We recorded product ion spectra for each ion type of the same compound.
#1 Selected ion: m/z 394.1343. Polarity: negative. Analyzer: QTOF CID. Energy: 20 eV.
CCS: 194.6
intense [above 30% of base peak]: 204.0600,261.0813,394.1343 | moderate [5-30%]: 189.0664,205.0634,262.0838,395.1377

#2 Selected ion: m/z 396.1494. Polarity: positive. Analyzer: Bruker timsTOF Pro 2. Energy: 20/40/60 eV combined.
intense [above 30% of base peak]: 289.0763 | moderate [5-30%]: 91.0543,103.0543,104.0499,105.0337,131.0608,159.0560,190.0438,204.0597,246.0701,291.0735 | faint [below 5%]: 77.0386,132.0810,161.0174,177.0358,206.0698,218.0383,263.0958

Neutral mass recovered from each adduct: 395.1416 from 394.1343 as [M-H]-, 395.1421 from 396.1494 as [M+H]+.
formula	C20H21N5O2S
fragments	from the [M+H]+ precursor, 289.0763 C13H13N4O2S+, 246.0701 C12H12N3OS+, 204.0597 C10H10N3S+, 131.0608 C8H7N2+, 104.0499 C7H6N+
smiles	CCn1c(SCC(=O)NC(=O)NCc2ccccc2)nnc1-c1ccccc1
name	1-benzyl-3-{2-[(4-ethyl-5-phenyl-4H-1,2,4-triazol-3-yl)sulfanyl]acetyl}urea
